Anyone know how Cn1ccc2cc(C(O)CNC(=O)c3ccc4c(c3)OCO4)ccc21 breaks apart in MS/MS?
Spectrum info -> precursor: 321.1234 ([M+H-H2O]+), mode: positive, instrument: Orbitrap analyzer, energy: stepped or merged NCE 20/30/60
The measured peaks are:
321.1233: 9, 304.0970: 3, 149.0229: 100, 139.0386: 3, 121.0280: 9, 65.0382: 6
